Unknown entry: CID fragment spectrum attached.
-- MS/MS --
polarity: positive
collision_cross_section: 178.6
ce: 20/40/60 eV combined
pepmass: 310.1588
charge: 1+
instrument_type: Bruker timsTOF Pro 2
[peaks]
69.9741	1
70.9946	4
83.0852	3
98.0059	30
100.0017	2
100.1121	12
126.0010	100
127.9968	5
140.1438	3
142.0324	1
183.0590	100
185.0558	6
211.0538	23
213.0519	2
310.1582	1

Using [M+H]+, the arithmetic 310.1588 - 1.0073 gives 309.1515 Da for M.
Mass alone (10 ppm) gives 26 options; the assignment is C15H23N3O2S, error +1.4 ppm, RDBE 6.
Observed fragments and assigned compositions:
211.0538 C9H11N2O2S+, loss of C6H13N
183.0590 C8H11N2OS+, loss of C7H13NO
126.0010 C5H4NOS+, loss of C10H20N2O
100.1121 C6H14N+, loss of C9H10N2O2S
98.0059 C4H4NS+, loss of C11H20N2O2
Rough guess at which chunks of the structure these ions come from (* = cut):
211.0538 *C(=O)C(C)(C)NC(=O)c1cc(C)sn1
183.0590 *C(C)(C)NC(=O)c1cc(C)sn1
126.0010 *C(=O)c1cc(C)sn1
100.1121 *NCC1CCCC1
Everything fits Cc1cc(C(=O)NC(C)(C)C(=O)NCC2CCCC2)ns1, a C15H23N3O2S molecule.
